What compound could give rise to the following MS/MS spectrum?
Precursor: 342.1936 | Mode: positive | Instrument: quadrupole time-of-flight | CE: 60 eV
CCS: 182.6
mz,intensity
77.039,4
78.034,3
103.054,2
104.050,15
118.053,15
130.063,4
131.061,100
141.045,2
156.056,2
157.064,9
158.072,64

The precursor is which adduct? [M+H]+. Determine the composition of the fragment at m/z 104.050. C7H6N+. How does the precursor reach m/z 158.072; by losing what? C9H16N2O2. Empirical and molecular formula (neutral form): C18H23N5O2. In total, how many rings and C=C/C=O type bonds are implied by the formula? 10. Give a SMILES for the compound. CC1(C)C(NC(=O)NCc2cccnc2-n2cccn2)C2CCOC21. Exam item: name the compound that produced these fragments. 3-{7,7-dimethyl-2-oxabicyclo[3.2.0]heptan-6-yl}-1-{[2-(1H-pyrazol-1-yl)pyridin-3-yl]methyl}urea.
